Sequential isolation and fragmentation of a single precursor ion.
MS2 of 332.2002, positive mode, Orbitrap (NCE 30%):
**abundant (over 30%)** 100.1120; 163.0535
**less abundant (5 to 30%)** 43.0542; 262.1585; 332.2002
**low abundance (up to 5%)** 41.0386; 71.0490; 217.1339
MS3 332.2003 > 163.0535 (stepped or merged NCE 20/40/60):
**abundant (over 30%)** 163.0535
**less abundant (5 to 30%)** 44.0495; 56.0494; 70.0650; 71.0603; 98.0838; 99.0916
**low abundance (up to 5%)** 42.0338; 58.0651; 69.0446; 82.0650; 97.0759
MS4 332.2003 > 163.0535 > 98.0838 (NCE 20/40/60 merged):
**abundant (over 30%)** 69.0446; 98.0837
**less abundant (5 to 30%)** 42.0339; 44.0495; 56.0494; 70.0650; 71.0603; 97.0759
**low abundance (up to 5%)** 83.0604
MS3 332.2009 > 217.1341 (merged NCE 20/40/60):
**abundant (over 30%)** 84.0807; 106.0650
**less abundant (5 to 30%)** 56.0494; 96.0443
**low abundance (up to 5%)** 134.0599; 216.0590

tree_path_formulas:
C15H30N3O3S+ -(C10H19NO)-> C5H11N2O2S+ -(HO2S)-> C5H10N2+
{"adduct": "[M+H]+", "formula": "C15H29N3O3S", "smiles": "CC(C)C(=O)N1CCCN(S(=O)(=O)N2CCCCC2C)CC1"}
